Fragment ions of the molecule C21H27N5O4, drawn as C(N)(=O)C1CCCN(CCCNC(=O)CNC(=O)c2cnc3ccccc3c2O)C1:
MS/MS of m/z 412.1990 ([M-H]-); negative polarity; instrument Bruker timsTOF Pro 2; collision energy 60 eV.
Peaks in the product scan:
74.025 6
98.061 5
128.051 13
130.098 9
143.038 19
144.046 100
153.046 3
169.041 28
171.033 3
183.057 7
187.052 8
201.066 6
CCS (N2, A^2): 192.9
